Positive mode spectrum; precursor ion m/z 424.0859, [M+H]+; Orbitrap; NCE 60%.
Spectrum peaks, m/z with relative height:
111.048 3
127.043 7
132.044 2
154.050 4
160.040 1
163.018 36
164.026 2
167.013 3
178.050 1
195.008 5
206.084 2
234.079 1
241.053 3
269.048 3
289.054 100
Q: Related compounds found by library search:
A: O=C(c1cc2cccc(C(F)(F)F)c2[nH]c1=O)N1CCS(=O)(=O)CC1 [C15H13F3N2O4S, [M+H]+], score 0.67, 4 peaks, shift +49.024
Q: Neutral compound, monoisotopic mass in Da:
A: 423.0786
Q: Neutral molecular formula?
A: C22H15ClFN3O3
Q: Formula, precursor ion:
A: C22H16ClFN3O3+
Q: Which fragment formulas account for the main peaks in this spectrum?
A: 289.054 C15H11ClFN2O+
Q: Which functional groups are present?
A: amide; benzene ring; pyridine; aryl fluoride; aryl chloride
Q: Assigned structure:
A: Cc1ccc(C(=O)Nc2ccc(Oc3ccnc4cc(Cl)ccc34)c(F)c2)c(=O)[nH]1
Q: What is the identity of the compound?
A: N-{4-[(7-chloroquinolin-4-yl)oxy]-3-fluorophenyl}-6-methyl-2-oxo-1,2-dihydropyridine-3-carboxamide
